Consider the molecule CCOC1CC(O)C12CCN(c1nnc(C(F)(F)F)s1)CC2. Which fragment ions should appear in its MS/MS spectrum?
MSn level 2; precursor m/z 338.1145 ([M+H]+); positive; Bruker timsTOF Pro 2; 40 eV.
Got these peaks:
77.039 [0.05]
79.054 [0.05]
91.055 [0.04]
93.070 [0.05]
95.086 [0.04]
105.070 [0.11]
120.081 [0.02]
123.081 [0.03]
170.000 [0.03]
182.000 [1.00]
183.996 [0.05]
196.016 [0.02]
208.015 [0.02]
246.031 [0.02]
248.047 [0.06]
264.078 [0.02]
266.057 [0.02]
274.062 [0.05]
292.073 [0.06]
